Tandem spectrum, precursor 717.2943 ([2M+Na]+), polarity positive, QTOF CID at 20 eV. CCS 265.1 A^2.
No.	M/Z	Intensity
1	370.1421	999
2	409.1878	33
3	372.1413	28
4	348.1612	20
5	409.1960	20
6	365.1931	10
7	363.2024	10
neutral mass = 347.1521
formula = C22H21NO3
precursor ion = C44H42N2NaO6+
